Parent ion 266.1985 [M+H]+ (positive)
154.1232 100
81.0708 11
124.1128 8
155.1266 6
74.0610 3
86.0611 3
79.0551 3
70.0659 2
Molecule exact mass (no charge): 265.1903. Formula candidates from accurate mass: C11H28N3O2P (-2.6 ppm), C12H28ClN3O (-3.3 ppm), C13H23N5O (+3.6 ppm), C12H27NO5 (+8.7 ppm); 6 CHNOPSFCl formulas within 10 ppm. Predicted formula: C13H23N5O. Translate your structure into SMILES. C12(CCCC1)CN(Cc1nnnn1CCC)CCO2. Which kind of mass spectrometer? Bruker timsTOF Pro 2. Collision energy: 40 eV. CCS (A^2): 165.9.
